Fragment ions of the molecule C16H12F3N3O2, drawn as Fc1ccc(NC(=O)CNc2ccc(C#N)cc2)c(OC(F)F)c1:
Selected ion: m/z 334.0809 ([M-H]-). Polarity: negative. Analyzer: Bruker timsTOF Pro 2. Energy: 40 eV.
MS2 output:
- mz:126.0361 ab:100
- mz:136.0205 ab:57
- mz:157.0407 ab:33
- mz:102.0343 ab:14
- mz:116.0135 ab:7
- mz:152.0156 ab:3
- mz:284.0828 ab:3
- mz:125.0279 ab:3
